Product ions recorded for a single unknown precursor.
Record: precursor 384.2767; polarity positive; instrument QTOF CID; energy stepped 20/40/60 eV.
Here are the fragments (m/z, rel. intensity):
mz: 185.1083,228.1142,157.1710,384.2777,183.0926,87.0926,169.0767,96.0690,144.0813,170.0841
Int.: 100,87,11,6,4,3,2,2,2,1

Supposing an [M+H]+ ion, M works out to 384.2767 - 1.0073 = 383.2694 Da.
20 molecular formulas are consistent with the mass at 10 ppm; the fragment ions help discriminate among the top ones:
C19H34FN5O2 -0.6 ppm, 7%
C14H35ClFN9 +1.6 ppm, 46%
C22H33N5O +2.4 ppm, 98%
C17H33F4N5 +5.8 ppm, 6%
Record: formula C22H33N5O; mass accuracy +2.4 ppm; RDBE 9; chosen by fragment support.
Diagnostic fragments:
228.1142 C13H14N3O+, loss of C9H20N2
185.1083 C12H13N2+, loss of C10H21N3O
183.0926 C12H11N2+, loss of C10H23N3O
157.1710 C9H21N2+, loss of C13H13N3O
Substructures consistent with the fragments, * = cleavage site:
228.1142 *C(=O)NC(Cc1nccn1C)c1ccccc1
185.1083 *C(Cc1nccn1C)c1ccccc1
183.0926 *C(Cc1nccn1C)c1ccccc1
157.1710 *N1CCN(C(C)(C)CC)CC1
We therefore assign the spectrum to CCC(C)(C)N1CCN(C(=O)NC(Cc2nccn2C)c2ccccc2)CC1, a compound of formula C22H33N5O.
